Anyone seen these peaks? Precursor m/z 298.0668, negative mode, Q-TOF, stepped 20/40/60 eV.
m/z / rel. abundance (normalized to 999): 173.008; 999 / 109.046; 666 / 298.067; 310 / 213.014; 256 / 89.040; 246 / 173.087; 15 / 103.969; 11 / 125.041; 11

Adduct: [M-H]-
Neutral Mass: 299.0740
Precursor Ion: C12H13FN3O3S-
Fragments: 173.008 C7H6FO2S-, 109.046 C7H6F-
Formula: C12H14FN3O3S
Smiles: Cc1c(F)cccc1S(=O)(=O)Nc1noc(C(C)C)n1
Name: 3-fluoro-2-methyl-N-[5-(propan-2-yl)-1,2,4-oxadiazol-3-yl]benzene-1-sulfonamide
